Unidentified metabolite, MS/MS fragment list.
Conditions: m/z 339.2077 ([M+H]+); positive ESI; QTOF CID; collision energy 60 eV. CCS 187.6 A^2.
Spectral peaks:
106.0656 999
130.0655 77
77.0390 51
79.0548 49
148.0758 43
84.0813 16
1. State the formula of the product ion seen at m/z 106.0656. C7H8N+
2. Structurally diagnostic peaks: 77.0390 = phenyl
3. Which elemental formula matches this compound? C21H26N2O2
4. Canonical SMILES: CC(=O)Nc1ccccc1CN1CCC(Oc2ccc(C)cc2)CC1
